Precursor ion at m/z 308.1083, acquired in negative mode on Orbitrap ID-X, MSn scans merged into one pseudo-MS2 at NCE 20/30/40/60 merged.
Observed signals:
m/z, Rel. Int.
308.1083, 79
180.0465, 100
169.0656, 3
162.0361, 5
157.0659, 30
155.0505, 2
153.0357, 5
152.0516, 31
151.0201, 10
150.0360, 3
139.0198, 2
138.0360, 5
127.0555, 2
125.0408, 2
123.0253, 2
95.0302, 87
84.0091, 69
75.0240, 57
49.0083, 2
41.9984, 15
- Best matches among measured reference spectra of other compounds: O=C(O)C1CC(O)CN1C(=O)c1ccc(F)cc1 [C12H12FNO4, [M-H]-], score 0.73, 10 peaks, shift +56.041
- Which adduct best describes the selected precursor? [M-H]-
- Top-ranked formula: C19H16FNO2
- Motif-indicating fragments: 41.9984 = cyanate
- SMILES: O=C(NCC(O)c1cccc2ccccc12)c1cccc(F)c1
